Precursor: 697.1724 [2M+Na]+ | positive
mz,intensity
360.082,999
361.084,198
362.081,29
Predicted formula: C15H19N3O2S2. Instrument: Bruker timsTOF Pro 2. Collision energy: 60 eV. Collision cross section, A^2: 247.6.
